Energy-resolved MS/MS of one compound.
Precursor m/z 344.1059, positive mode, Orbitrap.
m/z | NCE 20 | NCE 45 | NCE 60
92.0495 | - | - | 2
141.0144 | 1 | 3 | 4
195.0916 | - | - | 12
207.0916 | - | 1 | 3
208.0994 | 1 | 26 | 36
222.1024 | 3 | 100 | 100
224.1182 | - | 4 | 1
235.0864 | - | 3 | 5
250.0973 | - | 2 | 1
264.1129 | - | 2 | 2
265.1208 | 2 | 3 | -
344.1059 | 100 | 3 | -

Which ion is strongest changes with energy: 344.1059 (C17H18N3O3S+) at the low end, 222.1024 (C14H12N3+) at the high end.
- Name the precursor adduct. [M+H]+
- Annotate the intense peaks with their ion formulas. 222.1024 C14H12N3+; 195.0916 C13H11N2+
- Formula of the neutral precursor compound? C17H17N3O3S
- Please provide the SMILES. CS(=O)(=O)CC(=O)NCc1ccc(-n2cnc3ccccc32)cc1
